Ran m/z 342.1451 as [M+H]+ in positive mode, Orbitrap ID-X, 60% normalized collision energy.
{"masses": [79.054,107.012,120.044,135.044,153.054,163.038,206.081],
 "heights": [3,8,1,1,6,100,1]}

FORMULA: C18H19N3O4
SMILES: Cc1ccc(C(=O)NCCNC(=O)c2ccc3c(c2)OCCO3)cn1
NAME: N-{2-[(2,3-dihydro-1,4-benzodioxin-6-ylcarbonyl)amino]ethyl}-6-methylpyridine-3-carboxamide
